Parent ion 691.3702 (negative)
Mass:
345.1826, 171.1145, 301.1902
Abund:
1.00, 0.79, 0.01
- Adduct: [2M-H]-
- What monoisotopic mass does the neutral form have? 346.1893
- Identify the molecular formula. C19H26N2O4
- Write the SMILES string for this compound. c12cc(C)c(C)cc1OCC2C(=O)N1CCC(N(C)CC(=O)O)CC1
- MS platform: Bruker timsTOF Pro 2
- Which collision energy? stepped 20/40/60 eV
- Collision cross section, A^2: 259.4
